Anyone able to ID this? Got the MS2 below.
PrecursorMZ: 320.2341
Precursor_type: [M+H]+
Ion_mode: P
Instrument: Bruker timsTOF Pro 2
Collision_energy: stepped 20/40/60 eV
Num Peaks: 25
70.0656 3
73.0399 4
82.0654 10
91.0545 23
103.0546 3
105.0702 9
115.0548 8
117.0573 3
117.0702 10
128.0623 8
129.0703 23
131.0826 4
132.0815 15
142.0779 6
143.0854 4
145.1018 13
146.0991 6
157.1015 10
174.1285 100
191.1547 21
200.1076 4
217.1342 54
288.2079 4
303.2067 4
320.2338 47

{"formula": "C18H29N3O2", "smiles": "CCC(COC)NC(=O)N1CCC(CN)(c2ccccc2)CC1"}
